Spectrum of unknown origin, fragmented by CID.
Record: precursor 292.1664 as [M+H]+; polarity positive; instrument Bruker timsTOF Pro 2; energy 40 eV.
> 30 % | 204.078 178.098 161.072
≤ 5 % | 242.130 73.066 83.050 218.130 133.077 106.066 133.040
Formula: C15H21N3O3
What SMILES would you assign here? COC(C)(C)CC(=O)Nc1ccc(N2CCCC2=O)cn1
